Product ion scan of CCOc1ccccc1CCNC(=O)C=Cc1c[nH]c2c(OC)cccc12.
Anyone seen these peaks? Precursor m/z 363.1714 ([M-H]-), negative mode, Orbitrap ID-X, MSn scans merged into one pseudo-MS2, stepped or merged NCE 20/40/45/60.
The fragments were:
[156.0453,22] [C10H6NO-]
[157.0532,51] [C10H7NO-]
[158.0610,6] [C10H8NO-]
[170.0606,6] [C11H8NO-]
[171.0562,8] [C10H7N2O-]
[172.0763,6] [C11H10NO-]
[184.0398,16] [C11H6NO2-]
[199.0508,24] [C11H7N2O2-]
[200.0586,11] [C11H8N2O2-]
[212.0584,5] [C12H8N2O2-]
[348.1464,30] [C21H20N2O3-]
[363.1695,100] [C22H23N2O3-]
